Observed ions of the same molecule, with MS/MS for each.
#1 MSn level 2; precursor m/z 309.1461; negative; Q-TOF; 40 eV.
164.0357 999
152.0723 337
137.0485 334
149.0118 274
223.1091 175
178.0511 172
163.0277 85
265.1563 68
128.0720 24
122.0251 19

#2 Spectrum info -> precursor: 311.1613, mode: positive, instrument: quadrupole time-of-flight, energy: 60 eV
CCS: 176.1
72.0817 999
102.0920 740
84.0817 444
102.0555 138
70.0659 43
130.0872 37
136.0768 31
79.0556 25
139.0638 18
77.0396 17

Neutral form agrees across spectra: 310.1534 from 309.1461 as [M-H]-, 310.1540 from 311.1613 as [M+H]+.
1. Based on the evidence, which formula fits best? C15H22N2O5
2. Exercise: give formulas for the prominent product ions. from the [M-H]- precursor, 223.1091 C11H15N2O3-, 178.0511 C9H8NO3-, 164.0357 C8H6NO3-, 152.0723 C8H10NO2-, 137.0485 C7H7NO2-
3. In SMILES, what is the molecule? CCC(C(=O)O)N(C)CC(=O)Nc1cc(OC)cc(OC)c1
